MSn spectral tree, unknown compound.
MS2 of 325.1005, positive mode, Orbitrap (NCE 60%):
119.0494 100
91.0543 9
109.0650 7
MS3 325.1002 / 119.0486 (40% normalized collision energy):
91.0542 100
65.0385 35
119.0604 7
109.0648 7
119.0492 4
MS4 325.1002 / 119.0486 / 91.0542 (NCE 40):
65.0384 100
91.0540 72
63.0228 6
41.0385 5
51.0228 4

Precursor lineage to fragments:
C18H17N2O2S+, minus C10H10N2OS gives C8H7O+, minus CO gives C7H7+
Q: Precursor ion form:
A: [M+H]+
Q: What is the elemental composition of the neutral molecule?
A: C18H16N2O2S
Q: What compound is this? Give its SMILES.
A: Cc1ccc(C(=O)Nc2nc(COc3ccccc3)cs2)cc1
